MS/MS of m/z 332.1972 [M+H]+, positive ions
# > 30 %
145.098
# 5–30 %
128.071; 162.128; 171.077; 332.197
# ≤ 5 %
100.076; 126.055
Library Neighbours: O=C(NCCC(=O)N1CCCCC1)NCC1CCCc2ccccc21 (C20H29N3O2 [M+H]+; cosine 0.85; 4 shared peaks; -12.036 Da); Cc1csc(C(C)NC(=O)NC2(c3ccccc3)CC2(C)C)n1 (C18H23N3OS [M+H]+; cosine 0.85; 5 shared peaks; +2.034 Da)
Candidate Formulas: C18H25N3O3 (+1.0 ppm), C11H25N9OS (-1.1 ppm), C12H26N7O2P (+4.1 ppm), C13H25F4N3O2 (+4.9 ppm), C15H29N3O3S (-9.2 ppm); 24 CHNOPSFCl formulas within 10 ppm
Formula: C18H25N3O3
Fragments: 171.077 C7H11N2O3+, 162.128 C11H16N+, 145.098 C6H13N2O2+, 128.071 C6H10NO2+, 100.076 C5H10NO+
Groups: amide; urea; benzene ring
Smiles: NC(=O)C1CCC(CNC(=O)NC2CCCC2c2ccccc2)O1
Instrument: Bruker timsTOF Pro 2
Collision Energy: 20 eV
Ccs: 176.9
